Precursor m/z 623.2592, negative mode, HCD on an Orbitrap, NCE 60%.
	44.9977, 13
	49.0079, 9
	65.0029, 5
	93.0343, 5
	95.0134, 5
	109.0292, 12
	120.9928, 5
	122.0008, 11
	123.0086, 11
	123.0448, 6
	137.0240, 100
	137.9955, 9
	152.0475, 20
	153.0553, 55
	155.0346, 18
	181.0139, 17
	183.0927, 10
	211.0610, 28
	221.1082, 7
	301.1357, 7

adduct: [M+HCOO]-
formula: C32H38N2O8
fragments: 211.0610 C10H11O5-; 153.0553 C8H9O3-; 152.0475 C8H8O3-
class: Alkaloids and derivatives > Yohimbine alkaloids
np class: Alkaloids / Tryptophan alkaloids
name: Deserpidine
smiles: COC(=O)C1C2CC3c4[nH]c5ccccc5c4CCN3CC2CC(OC(=O)c2cc(OC)c(OC)c(OC)c2)C1OC
